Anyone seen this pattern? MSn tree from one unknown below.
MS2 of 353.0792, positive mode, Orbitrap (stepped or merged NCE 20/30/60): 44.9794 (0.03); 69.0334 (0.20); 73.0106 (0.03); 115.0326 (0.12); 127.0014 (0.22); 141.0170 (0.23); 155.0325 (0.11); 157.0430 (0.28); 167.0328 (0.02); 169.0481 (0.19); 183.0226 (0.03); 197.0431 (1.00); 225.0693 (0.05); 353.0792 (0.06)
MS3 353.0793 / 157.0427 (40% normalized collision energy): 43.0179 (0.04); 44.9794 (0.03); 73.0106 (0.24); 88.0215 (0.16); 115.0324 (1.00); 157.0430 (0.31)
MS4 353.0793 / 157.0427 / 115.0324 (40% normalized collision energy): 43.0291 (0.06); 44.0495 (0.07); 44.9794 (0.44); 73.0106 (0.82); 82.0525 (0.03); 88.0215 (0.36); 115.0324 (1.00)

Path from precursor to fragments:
C16H18FN2O2S2+, minus C10H9FOS gives C6H9N2OS+, minus C2H2O gives C4H7N2S+
1. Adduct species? [M+H]+
2. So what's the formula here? C16H17FN2O2S2
3. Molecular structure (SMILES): CC(=O)c1sc(NC(=O)CCCSc2ccc(F)cc2)nc1C
